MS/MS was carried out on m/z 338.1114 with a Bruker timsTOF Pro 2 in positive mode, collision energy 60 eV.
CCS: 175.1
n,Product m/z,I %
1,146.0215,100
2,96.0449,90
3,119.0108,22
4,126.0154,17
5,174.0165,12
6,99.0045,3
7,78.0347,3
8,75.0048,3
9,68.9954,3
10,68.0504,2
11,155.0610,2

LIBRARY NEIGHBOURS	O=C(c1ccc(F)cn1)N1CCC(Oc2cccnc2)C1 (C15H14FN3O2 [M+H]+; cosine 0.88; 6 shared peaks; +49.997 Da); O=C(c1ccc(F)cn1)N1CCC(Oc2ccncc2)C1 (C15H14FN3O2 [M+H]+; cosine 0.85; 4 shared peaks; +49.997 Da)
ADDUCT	[M+H]+
FORMULA	C16H14F3N3O2
FRAGMENTS	174.0165 C7H3F3NO+, 146.0215 C6H3F3N+, 126.0154 C6H2F2N+, 96.0449 C5H6NO+
SMILES	O=C(c1ccncc1C(F)(F)F)N1CCC(Oc2ccncc2)C1
